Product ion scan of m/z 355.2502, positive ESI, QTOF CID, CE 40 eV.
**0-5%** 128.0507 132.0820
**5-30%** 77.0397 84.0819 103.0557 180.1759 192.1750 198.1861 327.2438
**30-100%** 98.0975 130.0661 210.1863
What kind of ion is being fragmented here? [M+H]+. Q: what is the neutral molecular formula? C21H30N4O. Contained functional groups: alcohol; tertiary amine; benzene ring; piperidine. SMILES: CC1CCC(O)C(C2CCCCN2Cc2cn(-c3ccccc3)nn2)C1.
